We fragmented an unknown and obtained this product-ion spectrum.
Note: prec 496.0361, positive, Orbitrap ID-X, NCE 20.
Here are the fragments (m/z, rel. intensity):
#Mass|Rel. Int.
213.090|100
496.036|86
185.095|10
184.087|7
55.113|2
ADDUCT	[M+H]+
FORMULA	C16H10F9N3O3S
SMILES	FC(F)(C(F)(F)F)C(F)(F)C(F)(F)S(=O)(=O)OC1=CCc2nnc(C)n2-c2ccccc21
